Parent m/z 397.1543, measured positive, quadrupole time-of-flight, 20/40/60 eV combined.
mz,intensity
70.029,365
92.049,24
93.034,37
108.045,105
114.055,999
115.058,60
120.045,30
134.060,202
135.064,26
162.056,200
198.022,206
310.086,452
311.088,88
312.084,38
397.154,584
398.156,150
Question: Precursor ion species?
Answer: [M+H]+
Question: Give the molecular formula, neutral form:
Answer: C17H24N4O5S
Question: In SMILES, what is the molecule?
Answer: CC(=O)Nc1ccc(S(=O)(=O)N2CCN(C(=O)N3CCOCC3)CC2)cc1
